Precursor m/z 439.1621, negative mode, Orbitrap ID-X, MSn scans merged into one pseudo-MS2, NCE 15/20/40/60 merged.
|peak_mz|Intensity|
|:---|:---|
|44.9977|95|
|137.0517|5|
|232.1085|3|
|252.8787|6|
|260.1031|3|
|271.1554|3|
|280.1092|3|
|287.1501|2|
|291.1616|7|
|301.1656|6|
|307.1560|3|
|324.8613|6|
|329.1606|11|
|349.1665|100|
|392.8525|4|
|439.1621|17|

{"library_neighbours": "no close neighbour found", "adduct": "[M+HCOO]-", "formula": "C18H23FN4O5", "fragments": "349.1665 C17H22FN4O3-, 329.1606 C17H21N4O3-, 301.1656 C16H21N4O2-, 260.1031 C13H14N3O3-, 137.0517 C7H6FN2-, 44.9977 CHO2-", "rdbe": "9", "class": "Organoheterocyclic compounds > Diazinanes > Piperazines", "smiles": "CC(=O)NCC1CN(c2ccc(N3CCN(C(=O)CO)CC3)c(F)c2)C(=O)O1", "name": "Eperezolid"}
